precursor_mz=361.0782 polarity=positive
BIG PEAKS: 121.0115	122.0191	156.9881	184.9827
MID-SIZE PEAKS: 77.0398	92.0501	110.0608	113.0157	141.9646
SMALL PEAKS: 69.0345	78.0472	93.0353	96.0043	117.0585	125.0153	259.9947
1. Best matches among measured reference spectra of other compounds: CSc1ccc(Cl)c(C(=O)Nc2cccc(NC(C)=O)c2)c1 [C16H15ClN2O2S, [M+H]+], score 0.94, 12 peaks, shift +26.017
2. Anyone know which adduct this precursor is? [M+H]+
3. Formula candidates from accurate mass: C18H17ClN2O2S (+2.8 ppm), C11H17ClF3N4O2P (-5.7 ppm), C19H9F5N2 (+6.5 ppm), C11H20Cl2FN4O2P (+6.7 ppm), C9H16ClF2N6O3P (+8.6 ppm); 141 CHNOPSFCl formulas within 10 ppm
4. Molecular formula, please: C18H17ClN2O2S
5. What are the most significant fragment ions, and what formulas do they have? 184.9827 C8H6ClOS+; 156.9881 C7H6ClS+; 141.9646 C6H3ClS+; 122.0191 C7H6S+; 121.0115 C7H5S+; 113.0157 C6H6Cl+; 92.0501 C6H6N+; 77.0398 C6H5+
6. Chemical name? 2-chloro-N-(3-cyclopropaneamidophenyl)-5-(methylsulfanyl)benzamide
7. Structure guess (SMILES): CSc1ccc(Cl)c(C(=O)Nc2cccc(NC(=O)C3CC3)c2)c1
8. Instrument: Bruker timsTOF Pro 2
9. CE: 60 eV
10. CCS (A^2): 187.6
